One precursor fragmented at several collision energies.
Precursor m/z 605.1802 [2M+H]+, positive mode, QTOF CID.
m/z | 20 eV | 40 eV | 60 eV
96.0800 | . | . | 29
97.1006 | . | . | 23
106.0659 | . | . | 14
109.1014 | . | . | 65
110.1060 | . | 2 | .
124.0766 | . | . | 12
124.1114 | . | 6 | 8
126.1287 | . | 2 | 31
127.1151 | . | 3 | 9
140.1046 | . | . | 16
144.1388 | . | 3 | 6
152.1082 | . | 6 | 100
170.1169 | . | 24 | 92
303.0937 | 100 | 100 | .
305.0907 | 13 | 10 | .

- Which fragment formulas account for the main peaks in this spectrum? 170.1169 C9H16NO2+, 152.1082 C9H14NO+, 126.1287 C8H16N+, 124.0766 C7H10NO+, 109.1014 C8H13+, 106.0659 C7H8N+, 97.1006 C7H13+, 96.0800 C6H10N+
- Write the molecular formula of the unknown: C13H19ClN2O2S
- Identify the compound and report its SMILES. O=C(Nc1ccsc1Cl)N1CCCC(CCO)CC1
